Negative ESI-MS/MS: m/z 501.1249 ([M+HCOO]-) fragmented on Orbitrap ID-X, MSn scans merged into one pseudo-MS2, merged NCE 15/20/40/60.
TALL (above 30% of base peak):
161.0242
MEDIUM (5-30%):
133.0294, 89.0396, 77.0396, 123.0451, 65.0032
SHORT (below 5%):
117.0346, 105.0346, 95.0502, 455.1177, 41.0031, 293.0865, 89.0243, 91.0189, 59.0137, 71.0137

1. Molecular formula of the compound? C20H24O12
2. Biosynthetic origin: Shikimates and Phenylpropanoids / Coumarins
3. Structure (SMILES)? O=c1ccc2ccc(OC3OC(COC4OCC(O)(CO)C4O)C(O)C(O)C3O)cc2o1
4. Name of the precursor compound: apiosylskimmin
